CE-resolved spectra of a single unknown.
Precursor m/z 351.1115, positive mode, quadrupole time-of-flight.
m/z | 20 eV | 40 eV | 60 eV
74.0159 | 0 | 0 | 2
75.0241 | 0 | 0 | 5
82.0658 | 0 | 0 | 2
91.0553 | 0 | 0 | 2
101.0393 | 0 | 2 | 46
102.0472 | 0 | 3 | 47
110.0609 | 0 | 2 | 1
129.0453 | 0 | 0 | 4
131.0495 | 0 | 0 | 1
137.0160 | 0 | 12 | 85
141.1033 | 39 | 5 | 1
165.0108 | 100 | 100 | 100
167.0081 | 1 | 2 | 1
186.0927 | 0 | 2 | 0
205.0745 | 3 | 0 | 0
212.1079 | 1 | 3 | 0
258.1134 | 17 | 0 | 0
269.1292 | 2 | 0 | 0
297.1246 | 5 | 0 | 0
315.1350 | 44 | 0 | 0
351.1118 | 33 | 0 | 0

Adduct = [M+H]+
Formula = C17H19ClN2O4
Smiles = CNC(=O)C1CCC(C(=O)O)N(Cc2c(Cl)oc3ccccc23)C1
